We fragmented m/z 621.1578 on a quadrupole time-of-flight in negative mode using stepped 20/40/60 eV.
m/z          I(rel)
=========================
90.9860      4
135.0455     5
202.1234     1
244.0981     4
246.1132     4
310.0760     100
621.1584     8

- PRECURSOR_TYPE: [2M-H]-
- Neutral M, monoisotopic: 311.0827
- What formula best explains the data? C14H17NO5S
- Assigned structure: O=C(O)c1ccc(CCNC(=O)C2CCS(=O)(=O)C2)cc1
- Which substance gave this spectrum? 4-{2-[(1,1-dioxo-1lambda6-thiolan-3-yl)formamido]ethyl}benzoic acid
